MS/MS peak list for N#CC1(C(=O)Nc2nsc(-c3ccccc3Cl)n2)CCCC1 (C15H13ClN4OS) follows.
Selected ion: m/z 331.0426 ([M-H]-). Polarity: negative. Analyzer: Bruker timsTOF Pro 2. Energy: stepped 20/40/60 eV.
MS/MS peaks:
large (>30%) at m/z 162.067 194.039 [C8H8N3OS-].
medium (5-30%) at m/z 94.067 [C6H8N-] 331.043 [C15H12ClN4OS-].
small (<5%) at m/z 92.051 [C6H6N-].
Ion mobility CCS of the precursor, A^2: 182.3
